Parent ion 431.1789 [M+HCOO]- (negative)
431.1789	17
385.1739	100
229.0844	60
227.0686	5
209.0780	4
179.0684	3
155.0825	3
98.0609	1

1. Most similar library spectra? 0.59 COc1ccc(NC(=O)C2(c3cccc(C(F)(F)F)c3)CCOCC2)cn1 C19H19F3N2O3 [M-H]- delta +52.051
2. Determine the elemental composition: C19H25F3N2O3
3. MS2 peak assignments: 385.1739 C19H24F3N2O3-; 229.0844 C12H12F3O-; 227.0686 C12H10F3O-; 209.0780 C12H11F2O-; 155.0825 C7H11N2O2-
4. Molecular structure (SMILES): O=C(NCC1(c2cccc(C(F)(F)F)c2)CCOCC1)N1CCCC(O)C1
5. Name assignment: 3-hydroxy-N-({4-[3-(trifluoromethyl)phenyl]oxan-4-yl}methyl)piperidine-1-carboxamide
6. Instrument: Bruker timsTOF Pro 2
7. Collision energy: 20/40/60 eV combined
8. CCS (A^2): 193.5
